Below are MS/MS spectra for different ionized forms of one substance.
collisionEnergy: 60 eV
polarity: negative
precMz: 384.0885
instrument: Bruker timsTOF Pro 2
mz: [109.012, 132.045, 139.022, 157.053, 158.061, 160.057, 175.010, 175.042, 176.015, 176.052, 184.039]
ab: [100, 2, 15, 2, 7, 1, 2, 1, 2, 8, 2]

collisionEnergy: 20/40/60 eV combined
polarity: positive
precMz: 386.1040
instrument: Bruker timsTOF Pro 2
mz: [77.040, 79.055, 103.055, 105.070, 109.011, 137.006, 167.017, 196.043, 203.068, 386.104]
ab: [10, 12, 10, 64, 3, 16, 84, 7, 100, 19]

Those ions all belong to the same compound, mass 385.0958 from 384.0885 as [M-H]-, 385.0967 from 386.1040 as [M+H]+.
From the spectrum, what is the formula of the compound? C18H18F3NO3S
Key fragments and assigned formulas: from the [M-H]- precursor, 176.052 C10H7FNO-; 158.061 C10H8NO-; 139.022 C7H7OS-; 109.012 C6H5S-
Tentative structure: Cc1ccc(CNC(=O)c2cc3c(s2)CCOC3)c(OCC(F)(F)F)c1
